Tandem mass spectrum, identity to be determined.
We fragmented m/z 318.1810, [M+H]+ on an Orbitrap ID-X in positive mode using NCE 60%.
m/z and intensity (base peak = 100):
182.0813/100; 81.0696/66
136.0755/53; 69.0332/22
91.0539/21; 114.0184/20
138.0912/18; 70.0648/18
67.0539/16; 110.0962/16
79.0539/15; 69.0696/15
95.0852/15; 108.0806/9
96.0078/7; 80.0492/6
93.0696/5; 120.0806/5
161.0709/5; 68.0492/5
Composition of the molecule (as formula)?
C17H23N3O3
Predicted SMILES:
O=C(c1coc(C2CCCC2)n1)N1CCC(N2CCCC2=O)C1
Name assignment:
1'-(2-cyclopentyl-1,3-oxazole-4-carbonyl)-[1,3'-bipyrrolidin]-2-one
